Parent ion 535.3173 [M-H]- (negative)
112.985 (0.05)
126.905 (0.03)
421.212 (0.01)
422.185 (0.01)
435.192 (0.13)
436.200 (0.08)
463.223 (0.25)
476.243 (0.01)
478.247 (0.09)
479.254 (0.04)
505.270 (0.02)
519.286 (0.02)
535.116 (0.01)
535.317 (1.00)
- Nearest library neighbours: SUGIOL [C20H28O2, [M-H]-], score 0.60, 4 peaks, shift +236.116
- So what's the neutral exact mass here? 536.3264
- Molecular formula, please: C33H40N6O
- Which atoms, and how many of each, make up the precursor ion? C33H39N6O-
- Which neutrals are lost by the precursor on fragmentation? C4H8 (butene) to 479.254
- Which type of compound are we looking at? Phenylbenzimidazoles
- Enter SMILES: CN1CCN(c2ccc3nc(-c4ccc5nc(-c6cc(C(C)(C)C)c(O)c(C(C)(C)C)c6)[nH]c5c4)[nH]c3c2)CC1
- Instrument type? Orbitrap ID-X
- Energy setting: NCE 20/60 merged
